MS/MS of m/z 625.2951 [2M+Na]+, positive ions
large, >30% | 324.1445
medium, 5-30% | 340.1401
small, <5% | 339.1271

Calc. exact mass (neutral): 301.1539
Molecular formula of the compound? C15H19N5O2
Which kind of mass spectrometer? Bruker timsTOF Pro 2
Energy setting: stepped 20/40 eV
Collision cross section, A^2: 235.6
